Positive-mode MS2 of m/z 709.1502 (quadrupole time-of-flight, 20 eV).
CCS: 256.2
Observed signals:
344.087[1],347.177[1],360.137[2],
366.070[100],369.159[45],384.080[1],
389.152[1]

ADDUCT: [2M+Na]+
FORMULA: C14H15F2N3O3S
